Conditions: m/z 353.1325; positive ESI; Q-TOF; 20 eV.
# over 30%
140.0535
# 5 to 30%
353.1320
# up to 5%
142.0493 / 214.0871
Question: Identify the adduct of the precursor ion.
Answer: [M+H]+
Question: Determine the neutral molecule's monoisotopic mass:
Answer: 352.1245
Question: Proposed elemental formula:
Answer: C20H20N2O2S
Question: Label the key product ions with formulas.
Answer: 214.0871 C13H12NO2+; 140.0535 C7H10NS+
Question: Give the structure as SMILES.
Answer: Cc1csc(C(C)(C)NC(=O)c2cccc(Oc3ccccc3)c2)n1
Question: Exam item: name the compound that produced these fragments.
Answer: N-[2-(4-methyl-1,3-thiazol-2-yl)propan-2-yl]-3-phenoxybenzamide
